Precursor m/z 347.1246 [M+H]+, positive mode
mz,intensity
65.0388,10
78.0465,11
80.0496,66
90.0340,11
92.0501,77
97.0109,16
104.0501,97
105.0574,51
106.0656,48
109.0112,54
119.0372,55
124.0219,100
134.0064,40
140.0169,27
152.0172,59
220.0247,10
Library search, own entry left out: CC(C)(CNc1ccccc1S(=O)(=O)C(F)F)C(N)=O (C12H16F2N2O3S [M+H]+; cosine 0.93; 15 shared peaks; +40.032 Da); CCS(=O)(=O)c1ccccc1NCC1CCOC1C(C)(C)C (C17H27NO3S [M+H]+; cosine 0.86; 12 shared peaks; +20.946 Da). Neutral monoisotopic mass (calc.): 346.1163. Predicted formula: C15H20F2N2O3S. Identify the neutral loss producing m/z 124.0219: C9H15F2NO3. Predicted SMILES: O=C(CCNc1ccccc1S(=O)(=O)C(F)F)NC1CCCC1. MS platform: Bruker timsTOF Pro 2. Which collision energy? 60 eV. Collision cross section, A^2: 180.6.
